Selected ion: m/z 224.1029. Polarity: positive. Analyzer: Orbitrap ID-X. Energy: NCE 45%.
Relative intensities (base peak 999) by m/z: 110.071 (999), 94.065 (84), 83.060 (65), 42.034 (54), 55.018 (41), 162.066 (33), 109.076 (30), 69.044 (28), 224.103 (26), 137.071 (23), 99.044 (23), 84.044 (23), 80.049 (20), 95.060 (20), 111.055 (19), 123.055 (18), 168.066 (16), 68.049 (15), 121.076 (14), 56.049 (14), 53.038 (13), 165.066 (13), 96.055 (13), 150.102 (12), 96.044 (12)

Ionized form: [M+H]+
Chemical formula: C10H13N3O3
SMILES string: Cn1cc(N2CC(C(=O)O)CCC2=O)cn1
